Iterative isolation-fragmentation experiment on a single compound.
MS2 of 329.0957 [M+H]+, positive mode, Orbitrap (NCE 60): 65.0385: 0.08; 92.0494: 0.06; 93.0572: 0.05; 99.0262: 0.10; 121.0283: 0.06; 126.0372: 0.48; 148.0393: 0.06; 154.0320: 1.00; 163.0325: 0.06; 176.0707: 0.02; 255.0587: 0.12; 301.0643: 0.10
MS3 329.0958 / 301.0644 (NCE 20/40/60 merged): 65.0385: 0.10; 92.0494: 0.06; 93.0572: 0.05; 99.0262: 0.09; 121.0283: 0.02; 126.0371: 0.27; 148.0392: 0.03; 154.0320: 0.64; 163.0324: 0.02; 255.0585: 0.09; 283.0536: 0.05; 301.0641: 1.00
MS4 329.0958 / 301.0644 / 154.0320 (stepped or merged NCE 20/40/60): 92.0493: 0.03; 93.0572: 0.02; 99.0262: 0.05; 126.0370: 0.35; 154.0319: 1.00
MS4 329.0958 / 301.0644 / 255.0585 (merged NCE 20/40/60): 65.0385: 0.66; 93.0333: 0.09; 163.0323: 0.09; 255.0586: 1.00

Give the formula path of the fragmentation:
C17H17N2O3S+, minus C2H4 gives C15H13N2O3S+, minus CH2O2 gives C14H11N2OS+
FORMULA: C17H16N2O3S
SMILES: CCOC(=O)c1cccc(Oc2ncnc3sc(C)c(C)c23)c1
